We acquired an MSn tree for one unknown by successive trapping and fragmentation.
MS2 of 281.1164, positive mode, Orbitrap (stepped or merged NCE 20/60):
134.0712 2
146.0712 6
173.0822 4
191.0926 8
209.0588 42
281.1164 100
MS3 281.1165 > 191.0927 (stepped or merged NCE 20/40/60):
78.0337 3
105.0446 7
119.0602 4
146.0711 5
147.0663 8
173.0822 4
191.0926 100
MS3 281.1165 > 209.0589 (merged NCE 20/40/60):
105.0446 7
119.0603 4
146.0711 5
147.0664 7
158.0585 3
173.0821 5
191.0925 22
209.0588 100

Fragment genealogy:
C13H18ClN4O+ -(C4H8O)-> C9H10ClN4+
Name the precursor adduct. [M+H]+. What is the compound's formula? C13H17ClN4O. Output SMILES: Cc1nn(C)c2nc(N3CCC(O)CC3)cc(Cl)c12.
